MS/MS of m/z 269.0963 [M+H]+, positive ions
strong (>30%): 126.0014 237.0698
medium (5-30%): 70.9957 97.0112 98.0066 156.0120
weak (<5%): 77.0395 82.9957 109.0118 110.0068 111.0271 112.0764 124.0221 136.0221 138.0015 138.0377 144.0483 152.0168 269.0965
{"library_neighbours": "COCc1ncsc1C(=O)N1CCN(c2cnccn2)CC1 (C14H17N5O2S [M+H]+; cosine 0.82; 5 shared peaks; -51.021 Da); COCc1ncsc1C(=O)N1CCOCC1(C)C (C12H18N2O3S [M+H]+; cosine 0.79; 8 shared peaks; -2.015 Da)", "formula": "C12H16N2O3S", "smiles": "c1(COC)ncsc1C(=O)N1CCOCC12CC2", "instrument": "Bruker timsTOF Pro 2", "collision_energy": "20/40/60 eV combined", "ccs": "154.9"}
